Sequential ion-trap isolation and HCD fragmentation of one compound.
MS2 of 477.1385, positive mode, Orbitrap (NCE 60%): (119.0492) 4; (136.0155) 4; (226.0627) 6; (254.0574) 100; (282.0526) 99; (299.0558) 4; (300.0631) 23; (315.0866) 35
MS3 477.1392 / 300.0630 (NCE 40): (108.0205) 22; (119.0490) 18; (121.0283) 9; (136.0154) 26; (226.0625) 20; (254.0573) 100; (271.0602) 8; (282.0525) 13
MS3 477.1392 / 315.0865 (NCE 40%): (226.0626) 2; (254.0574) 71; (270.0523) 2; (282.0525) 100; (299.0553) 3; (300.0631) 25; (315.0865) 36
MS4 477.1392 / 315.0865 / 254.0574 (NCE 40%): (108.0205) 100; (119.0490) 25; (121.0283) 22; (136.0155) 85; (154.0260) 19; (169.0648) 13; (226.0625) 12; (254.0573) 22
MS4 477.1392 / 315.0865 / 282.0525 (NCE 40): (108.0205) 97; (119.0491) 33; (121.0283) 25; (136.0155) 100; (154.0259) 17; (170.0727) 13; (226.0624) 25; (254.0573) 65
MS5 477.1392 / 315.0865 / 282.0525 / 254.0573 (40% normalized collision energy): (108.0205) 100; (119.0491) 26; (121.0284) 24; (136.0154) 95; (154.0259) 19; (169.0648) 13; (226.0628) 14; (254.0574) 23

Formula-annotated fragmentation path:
C23H25O11+, minus C7H13O5 gives C16H12O6+
C23H25O11+, minus C6H10O5 gives C17H15O6+, minus C2H5O2 gives C15H10O4+
C23H25O11+, minus C6H10O5 gives C17H15O6+, minus CH5O gives C16H10O5+, minus CO gives C15H10O4+
Fragmented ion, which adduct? [M+H]+. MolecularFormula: C23H24O11. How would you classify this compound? Flavonoids / Flavonoid glycosides. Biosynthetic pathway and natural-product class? Shikimates and Phenylpropanoids / Flavonoids / Flavones. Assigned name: Cirsimarin. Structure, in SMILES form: c12cc(OC)c(OC)c(O)c1c(=O)cc(-c1ccc(OC3OC(CO)C(O)C(O)C3O)cc1)o2.
